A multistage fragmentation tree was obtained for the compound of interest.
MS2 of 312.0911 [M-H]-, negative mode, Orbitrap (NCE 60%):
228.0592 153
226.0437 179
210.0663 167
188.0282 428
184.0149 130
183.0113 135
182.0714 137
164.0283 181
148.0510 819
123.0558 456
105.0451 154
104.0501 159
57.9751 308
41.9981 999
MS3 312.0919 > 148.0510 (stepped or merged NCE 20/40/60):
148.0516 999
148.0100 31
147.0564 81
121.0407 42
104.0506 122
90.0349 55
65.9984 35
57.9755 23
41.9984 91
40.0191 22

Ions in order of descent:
C15H14N5OS- -(C8H8N2S)-> C7H6N3O-
1. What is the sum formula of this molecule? C15H15N5OS
2. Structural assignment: Cc1nc2c(c(=O)[nH]1)CN(c1ncnc3sc(C)c(C)c13)C2
